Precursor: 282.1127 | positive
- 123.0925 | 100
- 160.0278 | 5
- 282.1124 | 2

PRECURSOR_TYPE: [M+H]+. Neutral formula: C12H16ClN5O. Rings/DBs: 7. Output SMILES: COc1ncc(Cl)c(NCc2c(C)nn(C)c2C)n1. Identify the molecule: 5-chloro-2-methoxy-N-[(1,3,5-trimethyl-1H-pyrazol-4-yl)methyl]pyrimidin-4-amine. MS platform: Bruker timsTOF Pro 2. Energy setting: 20 eV. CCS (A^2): 166.6.
